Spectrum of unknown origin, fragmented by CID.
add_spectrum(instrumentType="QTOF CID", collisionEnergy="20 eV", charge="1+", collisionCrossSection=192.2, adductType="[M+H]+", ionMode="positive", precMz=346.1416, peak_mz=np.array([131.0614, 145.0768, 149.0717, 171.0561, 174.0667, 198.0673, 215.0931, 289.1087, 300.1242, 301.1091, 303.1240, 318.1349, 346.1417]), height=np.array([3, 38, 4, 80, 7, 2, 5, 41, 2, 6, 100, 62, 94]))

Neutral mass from [M+H]+: 346.1416 - 1.0073 = 345.1343 Da.
Mass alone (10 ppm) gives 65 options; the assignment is C18H15N7O, error +1.5 ppm, RDBE 15.
Breaking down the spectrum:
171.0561 C10H7N2O+, loss of C8H9N5
145.0768 C9H9N2+, loss of C9H7N5O
Annotation: O=C(Nc1cccc(-c2nnnn2C)c1)c1cnn(-c2ccccc2)c1, C18H15N7O
